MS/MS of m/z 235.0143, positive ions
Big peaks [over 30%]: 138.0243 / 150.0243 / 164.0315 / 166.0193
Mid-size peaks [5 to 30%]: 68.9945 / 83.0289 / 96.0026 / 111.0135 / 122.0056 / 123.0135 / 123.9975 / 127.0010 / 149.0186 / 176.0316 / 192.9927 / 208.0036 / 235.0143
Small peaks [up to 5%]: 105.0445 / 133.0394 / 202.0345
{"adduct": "[M+H]+", "formula": "C8H5F3N2OS", "fragments": "166.0193 C7H6N2OS+; 150.0243 C7H6N2S+; 138.0243 C6H6N2S+", "smiles": "Nc1nc2ccc(OC(F)(F)F)cc2s1", "name": "riluzole", "instrument": "Orbitrap ID-X", "collision_energy": "NCE 60%"}
